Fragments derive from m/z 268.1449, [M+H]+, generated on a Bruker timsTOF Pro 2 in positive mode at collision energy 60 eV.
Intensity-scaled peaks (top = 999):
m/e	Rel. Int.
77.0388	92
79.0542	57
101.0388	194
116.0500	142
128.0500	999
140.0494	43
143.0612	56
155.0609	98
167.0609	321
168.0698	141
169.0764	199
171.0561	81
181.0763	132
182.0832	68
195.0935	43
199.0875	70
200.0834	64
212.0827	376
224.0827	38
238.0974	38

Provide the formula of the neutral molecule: C16H17N3O. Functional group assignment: amide; aniline nitrogen; benzene ring; pyridine; pyrrolidine. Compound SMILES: NC(=O)c1cc(N2CC3CCC3C2)nc2ccccc12.
